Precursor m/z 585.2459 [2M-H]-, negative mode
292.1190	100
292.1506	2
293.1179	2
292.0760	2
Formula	C15H19NO5
Rdbe	7
Instrument	Bruker timsTOF Pro 2
Collision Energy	20 eV
Ccs	232.1
